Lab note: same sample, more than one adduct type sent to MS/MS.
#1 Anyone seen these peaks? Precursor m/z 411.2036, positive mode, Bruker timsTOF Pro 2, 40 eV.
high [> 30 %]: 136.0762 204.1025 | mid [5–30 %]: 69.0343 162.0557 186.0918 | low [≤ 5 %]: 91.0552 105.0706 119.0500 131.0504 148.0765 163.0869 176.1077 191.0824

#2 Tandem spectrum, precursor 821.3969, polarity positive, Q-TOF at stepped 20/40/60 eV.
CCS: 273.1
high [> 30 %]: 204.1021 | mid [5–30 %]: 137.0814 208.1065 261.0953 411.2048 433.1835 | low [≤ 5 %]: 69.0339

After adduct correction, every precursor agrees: 410.1963 from 411.2036 as [M+H]+; 410.1948 from 821.3969 as [2M+H]+.
{"formula": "C22H26N4O4", "fragments": "from the [M+H]+ precursor, 204.1025 C12H14NO2+, 186.0918 C12H12NO+, 162.0557 C9H8NO2+, 136.0762 C8H10NO+, 69.0343 C4H5O+", "smiles": "CCC1Oc2cc(C(C)NC(=O)NCc3ccc(CC(N)=O)cc3)ccc2NC1=O", "name": "2-{4-[({[1-(2-ethyl-3-oxo-3,4-dihydro-2H-1,4-benzoxazin-7-yl)ethyl]carbamoyl}amino)methyl]phenyl}acetamide"}
